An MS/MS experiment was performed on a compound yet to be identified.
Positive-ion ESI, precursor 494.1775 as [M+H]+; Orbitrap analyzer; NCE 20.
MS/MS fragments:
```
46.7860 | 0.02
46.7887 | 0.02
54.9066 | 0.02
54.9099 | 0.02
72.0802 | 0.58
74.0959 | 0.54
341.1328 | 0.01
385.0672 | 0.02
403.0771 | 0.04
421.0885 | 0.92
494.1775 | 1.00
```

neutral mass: 493.1705
formula: C23H31N3O5S2
smiles: CCN(CC)S(=O)(=O)c1ccc(NC(=O)c2cccc(S(=O)(=O)N3CCC(C)CC3)c2)cc1
